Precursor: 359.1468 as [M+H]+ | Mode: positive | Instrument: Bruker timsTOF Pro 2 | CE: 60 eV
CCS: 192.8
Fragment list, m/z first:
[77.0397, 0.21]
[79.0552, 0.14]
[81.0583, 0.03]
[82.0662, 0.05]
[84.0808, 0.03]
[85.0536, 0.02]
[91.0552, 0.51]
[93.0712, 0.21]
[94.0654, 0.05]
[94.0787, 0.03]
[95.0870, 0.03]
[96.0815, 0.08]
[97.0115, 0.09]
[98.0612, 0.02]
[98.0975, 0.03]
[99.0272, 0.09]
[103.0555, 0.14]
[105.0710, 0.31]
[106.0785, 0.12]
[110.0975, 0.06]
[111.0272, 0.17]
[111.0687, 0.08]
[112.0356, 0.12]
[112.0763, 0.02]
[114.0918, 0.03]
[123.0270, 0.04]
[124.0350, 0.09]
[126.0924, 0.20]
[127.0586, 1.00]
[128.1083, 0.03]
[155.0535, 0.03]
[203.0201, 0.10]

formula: C16H26N2O3S2
smiles: CC(C)(C)c1ccc(S(=O)(=O)NCC2CN(C3CC3)CCO2)s1
name: 5-tert-butyl-N-[(4-cyclopropylmorpholin-2-yl)methyl]thiophene-2-sulfonamide
